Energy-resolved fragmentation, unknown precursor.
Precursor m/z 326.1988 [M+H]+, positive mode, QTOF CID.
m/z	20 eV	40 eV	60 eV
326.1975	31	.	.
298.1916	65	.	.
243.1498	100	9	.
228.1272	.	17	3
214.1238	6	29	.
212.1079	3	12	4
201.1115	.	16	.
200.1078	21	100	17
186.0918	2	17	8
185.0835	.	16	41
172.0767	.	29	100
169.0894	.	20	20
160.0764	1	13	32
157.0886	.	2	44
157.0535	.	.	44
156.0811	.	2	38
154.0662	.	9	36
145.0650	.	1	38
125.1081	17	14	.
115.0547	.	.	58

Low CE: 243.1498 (C15H19N2O+) most intense. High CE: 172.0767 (C11H10NO+) most intense.
{"fragments": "243.1498 C15H19N2O+, 214.1238 C14H16NO+, 212.1079 C14H14NO+, 200.1078 C13H14NO+, 186.0918 C12H12NO+, 172.0767 C11H10NO+, 169.0894 C12H11N+, 160.0764 C10H10NO+", "formula": "C18H23N5O", "smiles": "COc1ccc2[nH]cc(C3CCN(Cc4cnnn4C)CC3)c2c1"}
